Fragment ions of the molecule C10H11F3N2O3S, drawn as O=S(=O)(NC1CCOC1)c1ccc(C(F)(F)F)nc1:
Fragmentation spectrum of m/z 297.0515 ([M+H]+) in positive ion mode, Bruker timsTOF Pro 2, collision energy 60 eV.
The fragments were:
m_z=75.0039; h=0.05 | m_z=78.0340; h=0.08; label=C5H4N+ | m_z=89.0182; h=0.05 | m_z=93.0445; h=0.18 | m_z=94.0290; h=0.26 | m_z=96.0251; h=0.07 | m_z=99.0041; h=0.12 | m_z=100.0117; h=0.10 | m_z=101.0199; h=0.06 | m_z=116.0313; h=0.08 | m_z=127.0231; h=0.53 | m_z=136.0365; h=0.06 | m_z=143.0422; h=1.00 | m_z=144.0261; h=0.61 | m_z=146.0217; h=0.07; label=C6H3F3N+ | m_z=147.0297; h=0.35
Ion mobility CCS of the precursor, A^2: 157.8
